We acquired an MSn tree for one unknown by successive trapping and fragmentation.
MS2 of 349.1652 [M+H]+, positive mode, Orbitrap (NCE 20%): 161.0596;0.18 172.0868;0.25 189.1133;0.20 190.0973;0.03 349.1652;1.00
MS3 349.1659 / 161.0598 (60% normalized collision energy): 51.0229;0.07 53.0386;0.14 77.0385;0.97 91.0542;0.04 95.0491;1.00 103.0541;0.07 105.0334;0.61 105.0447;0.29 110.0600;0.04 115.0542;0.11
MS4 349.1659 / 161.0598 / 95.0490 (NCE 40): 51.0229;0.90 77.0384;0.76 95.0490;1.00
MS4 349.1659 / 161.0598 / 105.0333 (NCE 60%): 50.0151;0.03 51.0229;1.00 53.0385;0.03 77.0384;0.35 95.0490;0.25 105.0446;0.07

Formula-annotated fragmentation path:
C20H21N4O2+, minus C10H12N4 gives C10H9O2+, minus C3H4O gives C7H5O+
formula: C20H20N4O2
smiles: Cn1cc(-c2ncccc2CNC(=O)CCC(=O)c2ccccc2)cn1
